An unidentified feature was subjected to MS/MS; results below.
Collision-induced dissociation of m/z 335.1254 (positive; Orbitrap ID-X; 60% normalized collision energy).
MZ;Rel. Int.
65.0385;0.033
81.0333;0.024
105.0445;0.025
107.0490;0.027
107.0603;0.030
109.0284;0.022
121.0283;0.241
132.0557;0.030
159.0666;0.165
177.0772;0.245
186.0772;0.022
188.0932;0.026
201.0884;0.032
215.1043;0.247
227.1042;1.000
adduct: [M+H]+
neutral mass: 334.1178
fragments: 227.1042 C11H11N6+, 215.1043 C10H11N6+, 201.0884 C9H9N6+, 121.0283 C7H5O2+, 65.0385 C5H5+
formula: C17H14N6O2
groups: benzene ring; pyrazole; pyrimidine
smiles: Cn1nccc1-c1ccnc2nc(C3COc4ccccc4O3)nn12
